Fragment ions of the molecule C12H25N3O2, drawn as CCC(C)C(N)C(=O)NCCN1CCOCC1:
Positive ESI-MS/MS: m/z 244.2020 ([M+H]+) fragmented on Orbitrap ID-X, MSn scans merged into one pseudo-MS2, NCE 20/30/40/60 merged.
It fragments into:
42.0338 <2> 44.0494 <11> 69.0696 <16> 70.0650 <3> 72.0442 <31> 86.0962 <100> 100.0756 <2> 114.0912 <17> 131.1178 <6> 157.1335 <37> 244.2022 <70>
